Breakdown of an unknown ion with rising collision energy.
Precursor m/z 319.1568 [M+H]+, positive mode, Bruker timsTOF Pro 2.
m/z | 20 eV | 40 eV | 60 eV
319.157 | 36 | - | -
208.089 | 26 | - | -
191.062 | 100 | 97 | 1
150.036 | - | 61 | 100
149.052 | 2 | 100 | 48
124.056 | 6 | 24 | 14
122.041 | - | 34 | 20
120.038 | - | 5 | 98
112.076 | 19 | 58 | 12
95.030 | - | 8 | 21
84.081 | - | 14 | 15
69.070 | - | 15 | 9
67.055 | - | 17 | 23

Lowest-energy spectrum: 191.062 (C10H8FN2O+) on top. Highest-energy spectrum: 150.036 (C8H5FNO+) on top.
fragments	208.089 C10H11FN3O+; 191.062 C10H8FN2O+; 150.036 C8H5FNO+; 149.052 C8H6FN2+; 124.056 C7H7FN+; 122.041 C7H5FN+; 112.076 C6H10NO+; 95.030 C6H4F+
formula	C16H19FN4O2
smiles	n1oc(C)nc1C(NC(=O)C1CCC(N)C1)c1ccccc1F
